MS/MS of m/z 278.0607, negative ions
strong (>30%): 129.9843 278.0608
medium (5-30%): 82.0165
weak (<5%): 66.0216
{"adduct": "[M-H]-", "formula": "C12H13N3O3S", "fragments": "129.9843 C3H2N2O2S-", "smiles": "CC1CN(S(=O)(=O)c2cn[nH]c2)c2ccccc2O1", "name": "2-methyl-4-(1H-pyrazole-4-sulfonyl)-3,4-dihydro-2H-1,4-benzoxazine", "instrument": "Bruker timsTOF Pro 2", "collision_energy": "stepped 20/40/60 eV", "ccs": "156.8"}
